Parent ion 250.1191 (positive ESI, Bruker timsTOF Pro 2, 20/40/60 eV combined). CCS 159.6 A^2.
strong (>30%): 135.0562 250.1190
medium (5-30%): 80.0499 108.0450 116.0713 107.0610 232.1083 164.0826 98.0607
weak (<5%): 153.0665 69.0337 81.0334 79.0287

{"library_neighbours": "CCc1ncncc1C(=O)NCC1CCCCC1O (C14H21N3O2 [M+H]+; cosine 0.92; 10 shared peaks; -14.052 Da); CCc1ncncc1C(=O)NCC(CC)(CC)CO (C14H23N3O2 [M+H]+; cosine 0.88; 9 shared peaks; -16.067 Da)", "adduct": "[M+H]+", "formula": "C12H15N3O3", "rdbe": "7", "groups": "carboxylic acid; amide; pyrimidine", "smiles": "C(=O)(O)C1(CNC(=O)c2cncnc2CC)CC1", "name": "1-{[(4-ethylpyrimidin-5-yl)formamido]methyl}cyclopropane-1-carboxylic acid"}
